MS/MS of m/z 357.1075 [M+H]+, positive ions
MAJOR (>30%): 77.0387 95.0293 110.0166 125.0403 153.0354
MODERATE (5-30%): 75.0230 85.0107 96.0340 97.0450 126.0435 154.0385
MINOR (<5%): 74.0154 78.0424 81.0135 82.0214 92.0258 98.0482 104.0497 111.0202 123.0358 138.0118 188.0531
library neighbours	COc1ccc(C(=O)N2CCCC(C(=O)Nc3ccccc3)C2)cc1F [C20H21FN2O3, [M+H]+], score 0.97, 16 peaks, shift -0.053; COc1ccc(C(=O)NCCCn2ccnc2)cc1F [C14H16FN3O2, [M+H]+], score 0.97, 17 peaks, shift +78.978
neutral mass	356.0995
candidate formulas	C10H17F5N2O6 (-1.3 ppm), C19H17FN2O2S (+2.1 ppm), C12H17F4N4O2P (-6.5 ppm), C13H22FO8P (-9.6 ppm); 110 CHNOPSFCl formulas within 10 ppm
formula	C19H17FN2O2S
fragments	188.0531 C11H10NS+, 153.0354 C8H6FO2+, 125.0403 C7H6FO+, 110.0166 C6H3FO+, 97.0450 C6H6F+, 95.0293 C6H4F+, 77.0387 C6H5+, 75.0230 C6H3+
smiles	C(Cc1csc(-c2ccccc2)n1)NC(=O)c1ccc(OC)c(F)c1
instrument	Bruker timsTOF Pro 2
collision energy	60 eV
ccs	183.9
